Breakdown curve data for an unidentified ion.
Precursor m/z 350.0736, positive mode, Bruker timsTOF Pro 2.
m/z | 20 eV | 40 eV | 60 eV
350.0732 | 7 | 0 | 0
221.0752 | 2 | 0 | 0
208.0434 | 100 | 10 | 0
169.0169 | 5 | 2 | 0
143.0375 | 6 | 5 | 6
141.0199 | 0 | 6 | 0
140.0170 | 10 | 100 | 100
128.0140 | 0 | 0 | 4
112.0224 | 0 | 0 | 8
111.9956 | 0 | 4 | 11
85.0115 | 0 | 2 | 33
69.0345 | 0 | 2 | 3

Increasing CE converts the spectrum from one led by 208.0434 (C10H10NO2S+) to one led by 140.0170 (C6H6NOS+).
1. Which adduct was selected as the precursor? [M+H]+
2. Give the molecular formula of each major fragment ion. 208.0434 C10H10NO2S+, 140.0170 C6H6NOS+, 111.9956 C5H3ClN+
3. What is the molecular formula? C16H16ClN3O2S
4. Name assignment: N-(5-chloropyridin-2-yl)-5-cyclopropaneamido-N,3-dimethylthiophene-2-carboxamide
5. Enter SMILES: Cc1cc(NC(=O)C2CC2)sc1C(=O)N(C)c1ccc(Cl)cn1
